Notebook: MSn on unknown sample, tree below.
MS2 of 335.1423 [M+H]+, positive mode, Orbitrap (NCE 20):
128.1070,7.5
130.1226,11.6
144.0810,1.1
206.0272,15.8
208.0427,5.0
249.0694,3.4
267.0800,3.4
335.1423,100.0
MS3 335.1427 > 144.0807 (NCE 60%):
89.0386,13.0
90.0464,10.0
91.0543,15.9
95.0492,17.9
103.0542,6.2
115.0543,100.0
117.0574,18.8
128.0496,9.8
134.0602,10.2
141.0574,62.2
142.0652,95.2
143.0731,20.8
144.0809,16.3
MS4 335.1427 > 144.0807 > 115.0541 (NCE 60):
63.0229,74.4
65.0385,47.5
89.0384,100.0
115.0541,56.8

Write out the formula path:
C17H23N2O3S+ -(C7H13NO3S)-> C10H10N+ -(CH3N)-> C9H7+
Question: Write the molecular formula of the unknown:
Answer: C17H22N2O3S
Question: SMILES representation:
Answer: CCC1(C)COCCN1S(=O)(=O)c1c(C)ccc2ncccc12
Question: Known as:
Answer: 5-[(3-ethyl-3-methylmorpholin-4-yl)sulfonyl]-6-methylquinoline
